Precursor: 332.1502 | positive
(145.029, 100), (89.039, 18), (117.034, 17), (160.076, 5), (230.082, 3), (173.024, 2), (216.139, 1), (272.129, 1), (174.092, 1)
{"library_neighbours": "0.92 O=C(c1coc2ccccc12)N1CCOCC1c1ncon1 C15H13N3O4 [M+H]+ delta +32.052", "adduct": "[M+H]+", "formula": "C18H21NO5", "fragments": "160.076 C10H10NO+, 145.029 C9H5O2+, 117.034 C8H5O+", "smiles": "N(C)(C(=O)c1cc2ccccc2c(=O)o1)C(CC(C)C)C(=O)OC", "instrument": "Bruker timsTOF Pro 2", "collision_energy": "40 eV", "ccs": "176.6"}
